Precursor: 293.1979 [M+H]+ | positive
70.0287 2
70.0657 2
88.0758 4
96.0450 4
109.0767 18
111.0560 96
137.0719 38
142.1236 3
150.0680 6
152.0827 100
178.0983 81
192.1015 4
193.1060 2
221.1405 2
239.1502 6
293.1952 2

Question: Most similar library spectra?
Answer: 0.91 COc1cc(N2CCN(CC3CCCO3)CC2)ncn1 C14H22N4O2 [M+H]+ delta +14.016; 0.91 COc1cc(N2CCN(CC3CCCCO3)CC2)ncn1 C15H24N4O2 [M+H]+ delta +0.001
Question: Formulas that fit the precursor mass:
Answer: C15H24N4O2 (+2.4 ppm), C13H29N2O3P (-3.3 ppm), C14H29ClN2O2 (-3.9 ppm), C15H32OS2 (+4.0 ppm), C8H21FN10O (+7.7 ppm); 10 CHNOPSFCl formulas within 10 ppm
Question: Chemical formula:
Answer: C15H24N4O2
Question: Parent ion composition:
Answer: C15H25N4O2+
Question: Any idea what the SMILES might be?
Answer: COc1cc(N2CCN(CCOC3CCC3)CC2)ncn1
Question: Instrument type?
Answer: Bruker timsTOF Pro 2
Question: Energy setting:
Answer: 40 eV
Question: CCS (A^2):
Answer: 175.5
